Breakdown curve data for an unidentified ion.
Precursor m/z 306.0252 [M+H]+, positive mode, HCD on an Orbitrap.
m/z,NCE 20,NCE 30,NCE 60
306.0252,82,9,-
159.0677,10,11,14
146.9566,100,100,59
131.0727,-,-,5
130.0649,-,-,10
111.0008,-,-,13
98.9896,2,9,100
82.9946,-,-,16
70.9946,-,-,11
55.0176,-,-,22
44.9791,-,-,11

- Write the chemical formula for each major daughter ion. 159.0677 C10H9NO+; 146.9566 C4H3O2S2+; 130.0649 C9H8N+; 82.9946 C4H3S+
- Anyone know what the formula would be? C14H11NO3S2
- Structure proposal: Cc1cc(=O)n(S(=O)(=O)c2cccs2)c2ccccc12
